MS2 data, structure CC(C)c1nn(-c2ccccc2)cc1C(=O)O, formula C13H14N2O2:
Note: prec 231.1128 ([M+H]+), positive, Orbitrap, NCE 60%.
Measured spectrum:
BIG PEAKS (> 30 %): 41.038 [C3H5+]	91.054	95.049	104.049	116.049	118.065	145.076 [C9H9N2+]	171.055 [C10H7N2O+]
